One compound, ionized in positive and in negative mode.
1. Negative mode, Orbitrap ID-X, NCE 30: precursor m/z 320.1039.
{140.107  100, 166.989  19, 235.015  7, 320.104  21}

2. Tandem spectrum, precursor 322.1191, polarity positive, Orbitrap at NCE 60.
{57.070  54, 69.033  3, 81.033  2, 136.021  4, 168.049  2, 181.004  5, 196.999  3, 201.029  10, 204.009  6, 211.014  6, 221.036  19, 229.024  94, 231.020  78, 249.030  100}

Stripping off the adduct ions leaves 321.1112 from 320.1039 as [M-H]-, 321.1118 from 322.1191 as [M+H]+.
Chemical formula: C13H18F3N3OS. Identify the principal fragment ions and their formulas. from the [M+H]+ precursor, 249.030 C9H8F3N2OS+; 231.020 C9H6F3N2S+; 229.024 C9H7F2N2OS+; 221.036 C8H8F3N2S+; 57.070 C4H9+. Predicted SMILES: CC(C)(C)NC(=O)C1CCN(c2nc(C(F)(F)F)cs2)C1. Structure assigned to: N-tert-butyl-1-[4-(trifluoromethyl)-1,3-thiazol-2-yl]pyrrolidine-3-carboxamide.
